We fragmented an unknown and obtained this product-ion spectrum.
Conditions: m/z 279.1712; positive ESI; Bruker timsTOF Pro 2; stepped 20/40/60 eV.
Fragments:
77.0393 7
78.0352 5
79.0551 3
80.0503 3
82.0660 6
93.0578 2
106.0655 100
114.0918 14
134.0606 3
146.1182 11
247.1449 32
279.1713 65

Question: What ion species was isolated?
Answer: [M+H]+
Question: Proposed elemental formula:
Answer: C15H22N2O3
Question: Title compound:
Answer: 1-[(2S,4S)-4-methoxy-2-(methoxymethyl)pyrrolidin-1-yl]-3-(pyridin-4-yl)propan-1-one
Question: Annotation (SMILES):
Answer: COCC1CC(OC)CN1C(=O)CCc1ccncc1
